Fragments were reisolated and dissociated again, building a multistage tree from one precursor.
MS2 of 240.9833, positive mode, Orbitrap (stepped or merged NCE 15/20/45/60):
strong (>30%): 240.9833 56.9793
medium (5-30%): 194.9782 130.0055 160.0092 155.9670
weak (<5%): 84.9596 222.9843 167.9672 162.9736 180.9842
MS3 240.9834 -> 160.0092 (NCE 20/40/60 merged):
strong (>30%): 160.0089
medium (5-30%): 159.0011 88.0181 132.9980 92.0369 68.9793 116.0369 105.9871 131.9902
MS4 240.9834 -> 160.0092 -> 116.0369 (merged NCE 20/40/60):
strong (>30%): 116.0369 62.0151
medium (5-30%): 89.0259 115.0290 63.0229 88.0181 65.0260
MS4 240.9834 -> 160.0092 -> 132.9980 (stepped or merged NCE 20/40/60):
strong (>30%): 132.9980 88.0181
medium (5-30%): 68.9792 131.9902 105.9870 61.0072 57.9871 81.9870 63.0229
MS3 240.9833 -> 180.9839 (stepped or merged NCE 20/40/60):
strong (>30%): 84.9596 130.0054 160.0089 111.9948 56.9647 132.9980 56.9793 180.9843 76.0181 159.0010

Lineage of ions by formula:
C9H6ClN2O2S+ -(CH2ClO2)-> C8H4N2S+ -(CS)-> C7H4N2+
C9H6ClN2O2S+ -(CH2ClO2)-> C8H4N2S+ -(CHN)-> C7H3NS+
C9H6ClN2O2S+ -(C5)-> C4H6ClN2O2S+
Which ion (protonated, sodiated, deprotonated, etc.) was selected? [M+H]+. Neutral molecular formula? C9H5ClN2O2S. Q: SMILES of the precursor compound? O=C(O)c1csc(-c2ncccc2Cl)n1.
